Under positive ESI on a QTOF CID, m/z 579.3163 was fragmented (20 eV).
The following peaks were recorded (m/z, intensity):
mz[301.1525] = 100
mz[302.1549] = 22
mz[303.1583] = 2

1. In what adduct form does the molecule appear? [2M+Na]+
2. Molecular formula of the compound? C15H22N2O3
3. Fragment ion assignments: 301.1525 C15H22N2NaO3+
